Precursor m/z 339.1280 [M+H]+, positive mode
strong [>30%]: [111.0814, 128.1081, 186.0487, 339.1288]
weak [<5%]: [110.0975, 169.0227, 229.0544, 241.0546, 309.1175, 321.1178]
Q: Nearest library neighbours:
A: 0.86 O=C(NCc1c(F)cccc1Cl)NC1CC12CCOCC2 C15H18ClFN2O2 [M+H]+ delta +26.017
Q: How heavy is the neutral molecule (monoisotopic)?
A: 338.1197
Q: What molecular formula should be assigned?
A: C17H20ClFN2O2
Q: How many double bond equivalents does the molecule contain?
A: 8
Q: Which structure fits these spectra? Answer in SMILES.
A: O=C(NC1CC1c1c(F)cccc1Cl)NC1CC12CCOCC2
Q: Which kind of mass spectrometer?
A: Bruker timsTOF Pro 2
Q: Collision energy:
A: 20 eV
Q: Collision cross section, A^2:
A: 175.3
